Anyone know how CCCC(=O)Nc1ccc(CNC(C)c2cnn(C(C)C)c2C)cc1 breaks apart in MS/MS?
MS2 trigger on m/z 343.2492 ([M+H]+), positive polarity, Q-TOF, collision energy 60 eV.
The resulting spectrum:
**>30%** 83.061 [C4H7N2+] 106.065 [C7H8N+] 109.076 [C6H9N2+]
**5-30%** 82.065 111.091 [C6H11N2+]
**<5%** 67.042 [C4H5N+] 68.050 [C4H6N+] 77.039 [C6H5+] 79.054 [C6H7+] 80.050 94.066 [C6H8N+] 121.076 [C7H9N2+]
Collision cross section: 179.7
